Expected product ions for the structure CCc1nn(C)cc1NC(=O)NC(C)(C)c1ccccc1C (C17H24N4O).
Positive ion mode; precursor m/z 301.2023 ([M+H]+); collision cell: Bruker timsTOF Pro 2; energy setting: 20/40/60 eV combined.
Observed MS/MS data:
abundant (>30%): m/z 152.0822 [C7H10N3O+] / 301.2027 [C17H25N4O+]
less abundant (5-30%): m/z 124.0510 [C5H6N3O+] / 133.1016 [C10H13+] / 105.0703 / 169.1088 [C7H13N4O+]
low abundance (<5%): m/z 109.0766 [C6H9N2+] / 95.0608 [C5H7N2+] / 137.0588 [C6H7N3O+] / 96.0593 / 81.0453 [C4H5N2+]
CCS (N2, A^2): 174.1
